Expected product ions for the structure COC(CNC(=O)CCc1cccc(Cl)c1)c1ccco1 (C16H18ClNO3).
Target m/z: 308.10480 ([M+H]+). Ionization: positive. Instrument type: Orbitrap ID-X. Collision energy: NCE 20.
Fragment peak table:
- BIG PEAKS, > 30 %: 110.05952 [C6H8NO+]
- MID-SIZE PEAKS, 5–30 %: 139.03049 [C8H8Cl+]; 276.07892 [C15H15ClNO2+]
- SMALL PEAKS, ≤ 5 %: 167.02547 [C9H8ClO+]
